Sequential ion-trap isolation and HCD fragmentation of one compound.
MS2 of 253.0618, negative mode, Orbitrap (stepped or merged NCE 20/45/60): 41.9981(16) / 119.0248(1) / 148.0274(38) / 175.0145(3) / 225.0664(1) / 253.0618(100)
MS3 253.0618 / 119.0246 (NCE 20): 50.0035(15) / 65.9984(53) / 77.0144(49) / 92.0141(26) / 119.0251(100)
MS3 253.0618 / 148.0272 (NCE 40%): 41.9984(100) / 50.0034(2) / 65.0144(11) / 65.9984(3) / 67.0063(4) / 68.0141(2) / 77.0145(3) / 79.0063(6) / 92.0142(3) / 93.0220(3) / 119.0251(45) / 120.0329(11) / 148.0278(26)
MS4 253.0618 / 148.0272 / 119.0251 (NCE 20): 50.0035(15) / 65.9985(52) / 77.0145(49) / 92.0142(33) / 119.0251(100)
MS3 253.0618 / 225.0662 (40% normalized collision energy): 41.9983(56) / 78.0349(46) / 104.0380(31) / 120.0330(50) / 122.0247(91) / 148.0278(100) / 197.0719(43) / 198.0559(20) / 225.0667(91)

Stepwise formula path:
C14H9N2O3-, minus C8H6O2 gives C6H3N2O-
C14H9N2O3-, minus C7H5O gives C7H4N2O2-, minus CHO gives C6H3N2O-
C14H9N2O3-, minus CO gives C13H9N2O2-
{"adduct": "[M-H]-", "formula": "C14H10N2O3", "smiles": "c1(C(=O)Nc2ccc3oc(=O)[nH]c3c2)ccccc1"}
